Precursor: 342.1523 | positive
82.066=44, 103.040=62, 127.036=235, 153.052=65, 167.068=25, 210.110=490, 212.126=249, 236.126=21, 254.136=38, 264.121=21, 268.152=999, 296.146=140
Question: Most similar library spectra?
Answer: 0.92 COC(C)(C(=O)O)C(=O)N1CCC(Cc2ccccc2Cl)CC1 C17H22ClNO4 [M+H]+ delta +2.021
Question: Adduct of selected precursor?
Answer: [M+H]+
Question: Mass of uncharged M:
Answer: 341.1439
Question: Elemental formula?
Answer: C17H21F2NO4
Question: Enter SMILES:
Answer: COC(C)(C(=O)O)C(=O)N1CCC(Cc2ccc(F)c(F)c2)CC1
Question: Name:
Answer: 3-{4-[(3,4-difluorophenyl)methyl]piperidin-1-yl}-2-methoxy-2-methyl-3-oxopropanoic acid
Question: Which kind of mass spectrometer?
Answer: Bruker timsTOF Pro 2
Question: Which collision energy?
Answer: 40 eV
